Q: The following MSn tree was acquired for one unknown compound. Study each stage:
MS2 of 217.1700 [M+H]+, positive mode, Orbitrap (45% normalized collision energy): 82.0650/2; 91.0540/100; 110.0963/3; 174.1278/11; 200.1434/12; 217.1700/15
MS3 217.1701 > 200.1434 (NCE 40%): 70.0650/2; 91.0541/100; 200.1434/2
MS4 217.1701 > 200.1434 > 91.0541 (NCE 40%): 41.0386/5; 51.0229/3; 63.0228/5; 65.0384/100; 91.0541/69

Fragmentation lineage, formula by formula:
C14H21N2+ -(H3N)-> C14H18N+ -(C7H11N)-> C7H7+
MolecularFormula: C14H20N2. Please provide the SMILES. NC1CC2CCC(C1)N2Cc1ccccc1.
